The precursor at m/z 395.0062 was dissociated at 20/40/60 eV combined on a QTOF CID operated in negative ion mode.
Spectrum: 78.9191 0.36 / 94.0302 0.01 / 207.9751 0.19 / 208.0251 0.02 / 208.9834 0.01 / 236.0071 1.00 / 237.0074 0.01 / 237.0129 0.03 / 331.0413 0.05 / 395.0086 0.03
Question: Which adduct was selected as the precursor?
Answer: [M-H]-
Question: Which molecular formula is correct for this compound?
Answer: C16H17BrN2O3S
Question: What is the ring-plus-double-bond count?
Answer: 9
Question: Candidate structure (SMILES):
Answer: Cc1cc(CS(=O)(=O)N2CC3(CCC3)c3cc(Br)ccc32)no1
